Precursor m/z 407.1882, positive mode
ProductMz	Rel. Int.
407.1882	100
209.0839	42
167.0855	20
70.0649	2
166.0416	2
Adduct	[M+H]+
Formula	C25H27ClN2O
Smiles	OC(CN1CCN(c2cccc(Cl)c2)CC1)C(c1ccccc1)c1ccccc1
Instrument	Orbitrap ID-X
Collision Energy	20% (normalized)
